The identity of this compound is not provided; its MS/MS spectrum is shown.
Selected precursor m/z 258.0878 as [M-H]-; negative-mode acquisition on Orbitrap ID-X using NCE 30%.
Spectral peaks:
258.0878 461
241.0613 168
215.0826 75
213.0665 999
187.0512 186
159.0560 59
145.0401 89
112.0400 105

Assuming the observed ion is [M-H]-, M is 258.0878 + 1.0073 = 259.0951 Da.
Within 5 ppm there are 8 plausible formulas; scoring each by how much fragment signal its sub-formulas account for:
C9H17F3NO2P +0.7 ppm, 84%
C8H14ClN7O +0.9 ppm, 84%
C7H14N7O2P +1.6 ppm, 96%
C13H13N3O3 -2.4 ppm, 100%
Most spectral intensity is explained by C13H13N3O3; it sits at -2.4 ppm with RDBE 9.
Key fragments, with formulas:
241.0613 C13H9N2O3-, loss of ammonia (H3N)
215.0826 C12H11N2O2-, loss of isocyanic acid (CHNO)
213.0665 C12H9N2O2-, loss of formamide (or NH3 + CO) (CH3NO)
187.0512 C10H7N2O2-, loss of C3H5NO
159.0560 C9H7N2O-, loss of C4H5NO2
145.0401 C8H5N2O-, loss of C5H7NO2
112.0400 C5H6NO2-, loss of C8H6N2O
Fragment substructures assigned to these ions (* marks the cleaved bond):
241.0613 *c1cccc2c1CN(C1CCC(=O)NC1=O)C2=O
187.0512 *C(=O)C(*)N1Cc2c(N)cccc2C1=O
159.0560 *C(*)N1Cc2c(N)cccc2C1=O
145.0401 *N1Cc2c(N)cccc2C1=O
Is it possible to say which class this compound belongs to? Isoindoles and derivatives / Isoindolines
The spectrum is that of Lenalidomide, C13H13N3O3, SMILES C1(=O)NC(=O)CCC1N1Cc2c(N)cccc2C1=O.
